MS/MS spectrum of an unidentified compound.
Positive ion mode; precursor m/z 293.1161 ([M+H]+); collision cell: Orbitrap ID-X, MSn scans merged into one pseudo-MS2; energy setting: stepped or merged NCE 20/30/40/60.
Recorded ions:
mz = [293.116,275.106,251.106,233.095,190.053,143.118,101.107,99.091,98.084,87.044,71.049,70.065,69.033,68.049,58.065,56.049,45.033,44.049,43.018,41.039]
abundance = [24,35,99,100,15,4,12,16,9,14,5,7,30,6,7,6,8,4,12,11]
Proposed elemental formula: C11H20N2O5S. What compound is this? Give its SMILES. CC(=O)N1CCCN(S(=O)(=O)CCCC(=O)O)CC1.
